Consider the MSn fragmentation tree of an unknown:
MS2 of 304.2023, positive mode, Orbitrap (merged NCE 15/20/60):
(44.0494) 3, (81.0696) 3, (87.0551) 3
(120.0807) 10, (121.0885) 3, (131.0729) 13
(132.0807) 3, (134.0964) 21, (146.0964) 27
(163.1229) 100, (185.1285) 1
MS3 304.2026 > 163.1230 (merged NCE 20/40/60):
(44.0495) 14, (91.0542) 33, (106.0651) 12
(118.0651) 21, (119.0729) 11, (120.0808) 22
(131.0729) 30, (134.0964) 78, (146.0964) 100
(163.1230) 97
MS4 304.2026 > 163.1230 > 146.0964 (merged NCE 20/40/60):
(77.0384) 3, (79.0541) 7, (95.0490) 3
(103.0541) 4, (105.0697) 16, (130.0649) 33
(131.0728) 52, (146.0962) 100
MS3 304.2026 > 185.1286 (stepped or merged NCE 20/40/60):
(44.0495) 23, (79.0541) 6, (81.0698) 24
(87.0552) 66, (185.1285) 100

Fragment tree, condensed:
C17H26N3O2+ -(C7H11NO2)-> C10H15N2+ -(H3N)-> C10H12N+
C17H26N3O2+ -(C8H9N)-> C9H17N2O2+
Q: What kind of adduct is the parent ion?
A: [M+H]+
Q: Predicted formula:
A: C17H25N3O2
Q: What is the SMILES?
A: CN1CCN(C(=O)NC2CCC(O)CC2)Cc2ccccc21
Q: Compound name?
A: 1-methyl-N-[(1r,4r)-4-hydroxycyclohexyl]-2,3,4,5-tetrahydro-1H-1,4-benzodiazepine-4-carboxamide
